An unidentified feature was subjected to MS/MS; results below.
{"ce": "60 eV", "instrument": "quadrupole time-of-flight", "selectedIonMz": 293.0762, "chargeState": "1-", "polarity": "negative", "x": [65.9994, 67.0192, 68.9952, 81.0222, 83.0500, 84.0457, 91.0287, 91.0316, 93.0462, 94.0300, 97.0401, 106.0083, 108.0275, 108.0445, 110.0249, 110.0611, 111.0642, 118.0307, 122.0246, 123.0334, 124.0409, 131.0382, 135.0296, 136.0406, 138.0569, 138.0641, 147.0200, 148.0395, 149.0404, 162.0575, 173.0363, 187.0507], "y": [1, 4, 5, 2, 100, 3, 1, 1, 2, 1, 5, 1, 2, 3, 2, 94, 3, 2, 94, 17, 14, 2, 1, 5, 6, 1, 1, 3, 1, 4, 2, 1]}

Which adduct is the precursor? [M-H]-. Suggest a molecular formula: C11H13F3N2O4. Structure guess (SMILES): O=C1C(NC(=O)C2(C(=O)O)CC2)CCN1CC(F)(F)F. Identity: 1-{[2-oxo-1-(2,2,2-trifluoroethyl)pyrrolidin-3-yl]carbamoyl}cyclopropane-1-carboxylic acid.
